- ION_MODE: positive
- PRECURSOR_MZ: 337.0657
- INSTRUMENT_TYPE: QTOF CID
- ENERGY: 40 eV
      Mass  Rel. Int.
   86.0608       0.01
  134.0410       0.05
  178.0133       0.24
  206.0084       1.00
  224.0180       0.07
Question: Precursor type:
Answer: [M+H]+
Question: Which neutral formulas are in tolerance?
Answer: C15H13FN2O4S (+1.2 ppm), C12H20ClF3OS2 (-3.6 ppm), C12H23Cl2FOS2 (+9.8 ppm); 113 CHNOPSFCl formulas within 10 ppm
Question: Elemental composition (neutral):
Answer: C15H13FN2O4S
Question: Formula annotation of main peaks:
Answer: 206.0084 C10H5FNOS+
Question: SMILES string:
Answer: O=C(O)C1CN(C(=O)c2csc(-c3ccccc3F)n2)CCO1
Question: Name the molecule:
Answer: 4-[2-(2-fluorophenyl)-1,3-thiazole-4-carbonyl]morpholine-2-carboxylic acid
